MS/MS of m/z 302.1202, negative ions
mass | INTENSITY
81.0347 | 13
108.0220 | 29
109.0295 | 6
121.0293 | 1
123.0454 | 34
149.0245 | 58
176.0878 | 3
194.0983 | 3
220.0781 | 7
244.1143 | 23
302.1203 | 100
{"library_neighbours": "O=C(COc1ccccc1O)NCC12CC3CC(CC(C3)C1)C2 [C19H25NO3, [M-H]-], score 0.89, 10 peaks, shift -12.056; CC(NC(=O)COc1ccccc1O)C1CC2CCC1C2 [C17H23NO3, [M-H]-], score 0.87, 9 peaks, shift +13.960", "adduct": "[M-H]-", "neutral_mass": "303.1271", "candidate_formulas": "C17H18FNO3 (+1.3 ppm), C14H23Cl2N3 (+1.9 ppm), C11H19FN5O2P (+4.7 ppm), C17H21NO2S (-6.0 ppm), C10H21N7S2 (-8.3 ppm); 35 CHNOPSFCl formulas within 10 ppm", "formula": "C17H18FNO3", "groups": "amide, phenol, benzene ring, aryl fluoride", "smiles": "O=C(COc1ccccc1O)NCCCc1cccc(F)c1", "instrument": "Bruker timsTOF Pro 2", "collision_energy": "20 eV", "ccs": "170.6"}
